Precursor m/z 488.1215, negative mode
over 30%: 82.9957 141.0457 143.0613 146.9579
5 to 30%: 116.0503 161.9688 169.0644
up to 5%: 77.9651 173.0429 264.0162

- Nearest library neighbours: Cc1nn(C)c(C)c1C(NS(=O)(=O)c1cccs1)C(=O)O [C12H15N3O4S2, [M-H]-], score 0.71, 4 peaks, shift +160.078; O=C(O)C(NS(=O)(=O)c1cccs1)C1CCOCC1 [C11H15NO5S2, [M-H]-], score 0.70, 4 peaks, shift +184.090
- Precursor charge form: [M-H]-
- Formula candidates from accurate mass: C17H33ClN3O5PS2 (0.0 ppm), C17H25ClN7O6P (-1.0 ppm), C25H23N5O2S2 (-1.1 ppm); 190 CHNOPSFCl formulas within 5 ppm
- Write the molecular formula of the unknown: C25H23N5O2S2
- Compound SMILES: N#Cc1ccc2c(c1)CN(S(=O)(=O)c1cccs1)C(Cc1ccccc1)CN2Cc1cnc[nH]1
- Which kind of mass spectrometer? Orbitrap ID-X
- CE: 60% (normalized)
